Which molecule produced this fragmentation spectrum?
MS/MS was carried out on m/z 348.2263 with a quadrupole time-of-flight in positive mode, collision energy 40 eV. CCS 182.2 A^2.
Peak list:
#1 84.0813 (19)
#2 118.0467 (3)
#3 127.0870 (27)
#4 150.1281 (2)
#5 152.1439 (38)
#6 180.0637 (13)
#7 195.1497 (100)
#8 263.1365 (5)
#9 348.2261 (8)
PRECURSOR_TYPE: [M+H]+
Which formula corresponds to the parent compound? C17H28F3N3O
Proposed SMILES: C1CN(C(=O)NC2CCN(C3CCCC3)CC2)CCC1C(F)(F)F
